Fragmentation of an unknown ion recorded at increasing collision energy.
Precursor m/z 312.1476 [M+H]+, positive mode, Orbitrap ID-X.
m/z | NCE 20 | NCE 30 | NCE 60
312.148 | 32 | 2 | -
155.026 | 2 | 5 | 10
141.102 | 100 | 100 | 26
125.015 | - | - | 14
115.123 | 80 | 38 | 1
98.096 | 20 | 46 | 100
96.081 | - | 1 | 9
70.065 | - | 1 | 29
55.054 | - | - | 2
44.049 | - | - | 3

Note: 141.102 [C7H13N2O+] is the top peak at low CE, replaced by 98.096 [C6H12N+] once the energy is high.
Question: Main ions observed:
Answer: 141.102 C7H13N2O+; 125.015 C7H6Cl+; 115.123 C6H15N2+; 98.096 C6H12N+; 70.065 C4H8N+
Question: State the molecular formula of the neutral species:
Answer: C15H22ClN3O2
Question: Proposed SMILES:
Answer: COc1cc(Cl)ccc1CNC(=O)NCC1CCCN1C
